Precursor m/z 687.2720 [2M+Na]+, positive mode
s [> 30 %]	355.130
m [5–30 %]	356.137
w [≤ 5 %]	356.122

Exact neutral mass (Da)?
332.1404
Write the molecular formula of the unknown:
C17H21ClN4O
Major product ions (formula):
355.130 C17H21ClN4NaO+
Instrument:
Bruker timsTOF Pro 2
Which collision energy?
20 eV
Collision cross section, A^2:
270.7
